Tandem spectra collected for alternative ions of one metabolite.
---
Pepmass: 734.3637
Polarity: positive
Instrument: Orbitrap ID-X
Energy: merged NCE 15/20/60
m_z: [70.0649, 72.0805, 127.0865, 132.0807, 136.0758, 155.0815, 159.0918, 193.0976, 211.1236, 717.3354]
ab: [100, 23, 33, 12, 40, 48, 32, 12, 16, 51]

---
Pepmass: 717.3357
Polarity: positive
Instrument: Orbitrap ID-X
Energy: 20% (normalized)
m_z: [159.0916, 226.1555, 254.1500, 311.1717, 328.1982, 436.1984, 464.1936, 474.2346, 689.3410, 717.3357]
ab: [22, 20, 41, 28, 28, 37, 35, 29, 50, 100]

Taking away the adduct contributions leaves 716.3299 from 734.3637 as [M+NH4]+, 716.3284 from 717.3357 as [M+H]+.
Question: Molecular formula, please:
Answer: C36H44N8O8
Question: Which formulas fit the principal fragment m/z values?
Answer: from the [M+H]+ precursor, 689.3410 C35H45N8O7+; 159.0916 C10H11N2+
Question: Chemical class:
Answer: Organic acids and derivatives > Carboxylic acids and derivatives > Amino acids, peptides, and analogues
Question: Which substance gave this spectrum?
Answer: Cyclo(glycyltryptophylprolylglycylvalylglycyltyrosyl)
Question: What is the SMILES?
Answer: CC(C)C1NC(=O)CNC(=O)C2CCCN2C(=O)C(Cc2c[nH]c3ccccc23)NC(=O)CNC(=O)C(Cc2ccc(O)cc2)NC(=O)CNC1=O
